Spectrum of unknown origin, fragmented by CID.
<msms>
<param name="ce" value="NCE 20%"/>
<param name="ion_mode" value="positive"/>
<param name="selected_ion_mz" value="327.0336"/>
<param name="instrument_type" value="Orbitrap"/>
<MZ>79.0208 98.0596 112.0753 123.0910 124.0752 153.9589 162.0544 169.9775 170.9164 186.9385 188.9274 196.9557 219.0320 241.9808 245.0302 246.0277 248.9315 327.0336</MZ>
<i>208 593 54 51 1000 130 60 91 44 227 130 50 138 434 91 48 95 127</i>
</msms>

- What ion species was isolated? [M+H-H2O]+
- What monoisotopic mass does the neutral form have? 344.0372
- Looking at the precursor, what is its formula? C13H16BrN2O3+
- Major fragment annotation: 241.9808 C9H9BrNO2+, 124.0752 C7H10NO+, 98.0596 C5H8NO+
- Deduce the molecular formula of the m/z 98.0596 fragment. C5H8NO+
- Which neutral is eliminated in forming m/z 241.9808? C4H7NO
- Elemental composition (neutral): C13H17BrN2O4
- What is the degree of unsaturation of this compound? 6
- What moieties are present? amide; lactam; alcohol; furan; aryl bromide
- Proposed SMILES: Cc1cc(C(=O)NCC(O)CN2CCCC2=O)oc1Br
